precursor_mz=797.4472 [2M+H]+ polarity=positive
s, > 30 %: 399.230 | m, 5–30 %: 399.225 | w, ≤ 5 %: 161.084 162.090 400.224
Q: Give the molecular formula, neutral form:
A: C23H30N2O4
Q: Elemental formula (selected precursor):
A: C46H61N4O8+
Q: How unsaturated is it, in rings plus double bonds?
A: 10
Q: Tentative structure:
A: COc1ccc(OCCNC(=O)c2ccc(CN3CC(C)OC(C)C3)cc2)cc1
Q: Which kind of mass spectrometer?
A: Bruker timsTOF Pro 2
Q: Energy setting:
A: 40 eV
Q: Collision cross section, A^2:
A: 280.4
